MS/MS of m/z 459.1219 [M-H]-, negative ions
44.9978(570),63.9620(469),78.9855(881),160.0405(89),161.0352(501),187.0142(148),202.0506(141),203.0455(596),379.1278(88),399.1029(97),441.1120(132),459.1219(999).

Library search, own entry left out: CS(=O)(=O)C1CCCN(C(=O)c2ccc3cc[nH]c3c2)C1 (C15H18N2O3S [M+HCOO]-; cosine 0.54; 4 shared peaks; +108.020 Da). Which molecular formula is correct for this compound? C22H24N2O7S. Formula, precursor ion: C22H23N2O7S-. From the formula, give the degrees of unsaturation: 12. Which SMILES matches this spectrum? CCOc1cc(C(CS(C)(=O)=O)N2C(=O)c3cccc(NC(C)=O)c3C2=O)ccc1OC. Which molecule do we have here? Apremilast. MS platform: Orbitrap ID-X. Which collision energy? stepped or merged NCE 20/30/60.
